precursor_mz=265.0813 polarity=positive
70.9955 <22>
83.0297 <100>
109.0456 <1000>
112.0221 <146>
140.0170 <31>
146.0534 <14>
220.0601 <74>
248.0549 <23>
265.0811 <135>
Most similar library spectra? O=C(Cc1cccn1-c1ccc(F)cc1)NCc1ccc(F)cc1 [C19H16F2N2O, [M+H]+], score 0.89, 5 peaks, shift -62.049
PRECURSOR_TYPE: [M+H]+
Possible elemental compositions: C5H15ClF2N6S (+1.8 ppm), C13H13FN2OS (+2.9 ppm), C9H13FN2O6 (-6.6 ppm); 33 CHNOPSFCl formulas within 10 ppm
Formula: C13H13FN2OS
MS2 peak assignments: 140.0170 C6H6NOS+, 112.0221 C5H6NS+, 109.0456 C7H6F+
Can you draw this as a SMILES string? c1cc(F)ccc1CNC(=O)Cc1csc(C)n1
Instrument: Bruker timsTOF Pro 2
Collision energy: stepped 20/40/60 eV
CCS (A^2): 162.3
